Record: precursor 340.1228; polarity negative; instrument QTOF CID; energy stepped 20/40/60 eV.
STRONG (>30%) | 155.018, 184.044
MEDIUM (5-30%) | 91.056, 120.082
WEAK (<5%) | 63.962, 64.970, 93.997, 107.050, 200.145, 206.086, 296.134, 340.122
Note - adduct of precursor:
[M-H]-
Neutral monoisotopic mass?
341.1297
Annotation, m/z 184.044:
C8H10NO2S-
Neutral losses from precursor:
CO2 (carbon dioxide) to 296.134
Molecular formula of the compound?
C16H23NO5S
How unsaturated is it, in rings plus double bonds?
6
Structural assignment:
c1cc(C(=O)O)c(S(=O)(=O)N(C)C2CCC(OC)CC2)cc1C
